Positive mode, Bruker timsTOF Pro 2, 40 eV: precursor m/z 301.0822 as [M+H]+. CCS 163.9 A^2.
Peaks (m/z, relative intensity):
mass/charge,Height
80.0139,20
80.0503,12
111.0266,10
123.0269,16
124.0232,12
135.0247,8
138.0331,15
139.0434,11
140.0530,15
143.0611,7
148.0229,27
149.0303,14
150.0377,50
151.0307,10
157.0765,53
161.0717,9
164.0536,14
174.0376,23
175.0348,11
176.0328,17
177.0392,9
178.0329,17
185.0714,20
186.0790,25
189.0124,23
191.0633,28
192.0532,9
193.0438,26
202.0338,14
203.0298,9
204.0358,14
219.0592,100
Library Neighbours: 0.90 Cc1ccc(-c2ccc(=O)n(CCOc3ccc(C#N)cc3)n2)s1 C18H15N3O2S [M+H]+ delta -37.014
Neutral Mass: 300.0744
Candidate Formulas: C13H14F2N2O2S (+1.7 ppm), C9H21N2O3PS2 (+6.0 ppm), C14H15F2O3P (+7.5 ppm), C8H17N2O8P (+8.9 ppm), C10H18F2N2O2S2 (-9.5 ppm); 53 CHNOPSFCl formulas within 10 ppm
Formula: C13H14F2N2O2S
Smiles: Cc1ccc(-c2ccc(=O)n(CCOCC(F)F)n2)s1
